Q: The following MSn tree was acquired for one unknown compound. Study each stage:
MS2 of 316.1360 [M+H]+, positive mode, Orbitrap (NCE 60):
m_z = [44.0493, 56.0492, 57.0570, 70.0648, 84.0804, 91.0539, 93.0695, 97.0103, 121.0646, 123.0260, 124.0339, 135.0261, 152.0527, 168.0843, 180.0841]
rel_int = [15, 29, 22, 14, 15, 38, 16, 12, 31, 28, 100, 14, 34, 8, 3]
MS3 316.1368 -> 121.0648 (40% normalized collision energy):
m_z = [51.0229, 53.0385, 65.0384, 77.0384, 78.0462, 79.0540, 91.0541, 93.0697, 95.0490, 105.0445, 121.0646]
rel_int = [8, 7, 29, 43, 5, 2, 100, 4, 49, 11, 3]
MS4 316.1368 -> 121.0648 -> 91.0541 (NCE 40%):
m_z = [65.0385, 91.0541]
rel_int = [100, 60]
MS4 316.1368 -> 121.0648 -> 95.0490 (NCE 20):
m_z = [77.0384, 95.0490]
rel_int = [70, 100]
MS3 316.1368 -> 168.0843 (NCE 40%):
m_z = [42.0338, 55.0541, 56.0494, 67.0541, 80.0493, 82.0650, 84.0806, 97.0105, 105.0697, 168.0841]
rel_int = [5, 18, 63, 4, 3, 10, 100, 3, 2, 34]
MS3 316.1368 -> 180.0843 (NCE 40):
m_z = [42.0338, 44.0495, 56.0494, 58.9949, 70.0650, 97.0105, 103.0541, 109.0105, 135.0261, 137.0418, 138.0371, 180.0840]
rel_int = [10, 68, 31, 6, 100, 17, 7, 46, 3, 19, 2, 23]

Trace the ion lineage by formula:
C18H22NO2S+ -(C10H13NOS)-> C8H9O+ -(CH2O)-> C7H7+
C18H22NO2S+ -(C10H13NOS)-> C8H9O+ -(C2H2)-> C6H7O+
C18H22NO2S+ -(C9H8O2)-> C9H14NS+
C18H22NO2S+ -(C8H8O2)-> C10H14NS+
What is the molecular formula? C18H21NO2S. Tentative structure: Cc1ccccc1OCC(=O)N1CCC(c2ccsc2)CC1.
